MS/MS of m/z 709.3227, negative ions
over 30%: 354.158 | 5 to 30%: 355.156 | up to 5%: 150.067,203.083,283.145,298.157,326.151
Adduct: [2M-H]-
Neutral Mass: 355.1644
Formula: C18H21N5O3
Precursor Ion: C36H41N10O6-
Smiles: CC1(C)C(=O)Nc2ccc(C(=O)N3CCCCC3c3nc(=O)[nH][nH]3)cc21
Name: 3,3-dimethyl-5-[2-(5-oxo-2,5-dihydro-1H-1,2,4-triazol-3-yl)piperidine-1-carbonyl]-2,3-dihydro-1H-indol-2-one
Instrument: Bruker timsTOF Pro 2
Collision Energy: 20/40/60 eV combined
Ccs: 260.1
